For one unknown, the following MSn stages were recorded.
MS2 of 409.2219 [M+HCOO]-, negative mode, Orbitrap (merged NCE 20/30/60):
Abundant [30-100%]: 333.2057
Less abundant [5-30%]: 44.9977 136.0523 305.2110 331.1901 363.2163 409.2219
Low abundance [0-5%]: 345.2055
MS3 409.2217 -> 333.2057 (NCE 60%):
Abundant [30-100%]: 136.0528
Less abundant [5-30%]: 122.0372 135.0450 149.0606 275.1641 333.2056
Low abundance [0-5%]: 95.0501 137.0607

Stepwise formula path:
C22H33O7- -(C2H4O3)-> C20H29O4-
Formula: C21H32O5
Smiles: CC12CCC(O)CC1CCC1C2C(=O)CC2(C)C1CCC2(O)C(=O)CO
Name: Tetrahydrocortisone
